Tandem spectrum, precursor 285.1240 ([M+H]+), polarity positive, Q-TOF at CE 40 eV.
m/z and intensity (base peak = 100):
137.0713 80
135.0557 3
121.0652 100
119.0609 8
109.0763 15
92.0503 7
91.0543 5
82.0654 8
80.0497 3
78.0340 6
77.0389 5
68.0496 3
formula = C16H16N2O3
groups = amide; methoxy; benzene ring; pyridine
smiles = COc1ccc(CC(=O)N2CCOc3ncccc32)cc1
